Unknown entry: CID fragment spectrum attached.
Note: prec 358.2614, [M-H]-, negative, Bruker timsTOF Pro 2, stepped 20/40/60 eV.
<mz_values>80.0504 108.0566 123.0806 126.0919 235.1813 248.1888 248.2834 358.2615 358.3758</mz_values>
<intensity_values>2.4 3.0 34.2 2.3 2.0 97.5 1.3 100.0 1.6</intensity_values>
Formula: C20H33N5O
Smiles: CC(C)c1nc(CN2C3CCCC2CN(C(=O)CCC2(C)CC2)C3)n[nH]1
